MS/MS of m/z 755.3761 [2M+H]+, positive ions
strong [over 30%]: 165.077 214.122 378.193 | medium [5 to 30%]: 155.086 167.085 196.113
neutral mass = 377.1852
formula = C21H23N5O2
precursor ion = C42H47N10O4+
fragments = 378.193 C21H24N5O2+, 214.122 C14H16NO+, 196.113 C14H14N+, 167.085 C13H11+, 165.077 C7H9N4O+, 155.086 C12H11+
rdbe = 13
smiles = O=C(NCc1nnc2n1CCC2)N1CC(OCc2cccc3ccccc23)C1
instrument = Bruker timsTOF Pro 2
collision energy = 40 eV
ccs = 261.2
